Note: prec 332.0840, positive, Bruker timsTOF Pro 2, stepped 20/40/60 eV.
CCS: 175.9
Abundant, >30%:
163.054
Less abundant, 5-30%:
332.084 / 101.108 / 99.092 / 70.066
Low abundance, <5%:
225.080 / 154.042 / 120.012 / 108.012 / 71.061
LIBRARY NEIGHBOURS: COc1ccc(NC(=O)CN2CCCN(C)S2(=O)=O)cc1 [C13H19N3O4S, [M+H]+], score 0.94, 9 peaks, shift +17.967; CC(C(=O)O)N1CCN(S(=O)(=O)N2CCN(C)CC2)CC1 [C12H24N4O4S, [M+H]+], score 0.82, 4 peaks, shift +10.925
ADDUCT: [M+H]+
CANDIDATE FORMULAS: C14H13F4N3S (+0.3 ppm), C13H18ClN3O3S (+3.0 ppm), C9H18ClN3O8 (-4.6 ppm); 77 CHNOPSFCl formulas within 10 ppm
FORMULA: C13H18ClN3O3S
FRAGMENTS: 108.012 C2H6NO2S+; 101.108 C5H13N2+; 99.092 C5H11N2+; 70.066 C4H8N+
SMILES: Cc1ccc(NC(=O)CN2CCCN(C)S2(=O)=O)cc1Cl
